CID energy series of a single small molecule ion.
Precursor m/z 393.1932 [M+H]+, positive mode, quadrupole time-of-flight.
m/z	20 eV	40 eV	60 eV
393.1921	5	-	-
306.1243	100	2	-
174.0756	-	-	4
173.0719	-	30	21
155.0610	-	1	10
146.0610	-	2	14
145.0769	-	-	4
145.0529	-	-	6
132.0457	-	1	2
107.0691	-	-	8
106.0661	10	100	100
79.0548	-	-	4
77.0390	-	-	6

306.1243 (C18H16N3O2+) rules the low-energy spectrum, and 106.0661 (C7H8N+) rules the high-energy one.
1. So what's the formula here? C22H24N4O3
2. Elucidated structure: Cn1nc(CC(=O)Nc2ccc(CN3CCOCC3)cc2)c2ccccc2c1=O
